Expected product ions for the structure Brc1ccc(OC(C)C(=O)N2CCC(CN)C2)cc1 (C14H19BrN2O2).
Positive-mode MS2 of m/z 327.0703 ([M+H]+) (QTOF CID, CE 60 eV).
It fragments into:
82.0657(100)  154.9500(94)  83.0729(64)  91.0546(39)
68.0506(30)  120.0573(27)  92.0622(18)  126.0929(15)
96.0811(12)  98.0977(9)  76.0308(8)  80.0497(5)
